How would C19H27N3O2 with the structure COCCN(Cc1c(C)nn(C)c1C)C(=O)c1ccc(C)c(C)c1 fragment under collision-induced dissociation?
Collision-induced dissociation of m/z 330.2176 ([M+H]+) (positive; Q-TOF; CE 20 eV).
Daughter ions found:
(123.092,100) C7H11N2+;(133.066,91) C9H9O+;(330.218,26) C19H28N3O2+;(220.134,12) C13H18NO2+;(119.086,5)
